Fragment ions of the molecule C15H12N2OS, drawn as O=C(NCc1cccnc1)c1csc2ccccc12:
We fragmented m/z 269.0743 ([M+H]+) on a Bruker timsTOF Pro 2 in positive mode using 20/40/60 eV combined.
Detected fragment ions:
m/z 269.0748 (100)(C15H13N2OS+) m/z 161.0061 (84)(C9H5OS+) m/z 89.0388 (38) m/z 133.0111 (36)(C8H5S+) m/z 92.0499 (13)(C6H6N+) m/z 93.0571 (7)(C6H7N+) m/z 251.0633 (7)(C15H11N2S+) m/z 80.0496 (3)(C5H6N+) m/z 107.0608 (3)(C6H7N2+) m/z 135.0557 (3)(C7H7N2O+)
